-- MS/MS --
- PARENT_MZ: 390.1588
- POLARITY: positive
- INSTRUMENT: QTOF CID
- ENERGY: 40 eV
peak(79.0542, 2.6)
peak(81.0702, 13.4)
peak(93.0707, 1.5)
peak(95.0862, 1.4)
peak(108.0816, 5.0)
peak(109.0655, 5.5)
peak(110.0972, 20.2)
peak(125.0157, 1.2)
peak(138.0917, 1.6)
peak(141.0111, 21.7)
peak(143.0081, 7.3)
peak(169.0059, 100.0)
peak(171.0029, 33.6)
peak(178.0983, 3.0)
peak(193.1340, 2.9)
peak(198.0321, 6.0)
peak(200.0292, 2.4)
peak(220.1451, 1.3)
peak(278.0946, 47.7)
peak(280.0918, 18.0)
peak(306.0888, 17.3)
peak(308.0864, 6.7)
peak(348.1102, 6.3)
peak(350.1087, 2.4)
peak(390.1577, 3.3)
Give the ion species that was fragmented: [M+H]+. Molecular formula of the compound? C20H24ClN3O3. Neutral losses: C3H6 (propene) to 348.1102. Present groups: carboxylic acid, tertiary amine, benzene ring, pyrrolidine, aryl chloride. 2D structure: CC(C)c1noc(C23CCCC2CN(Cc2ccc(C(=O)O)c(Cl)c2)C3)n1.
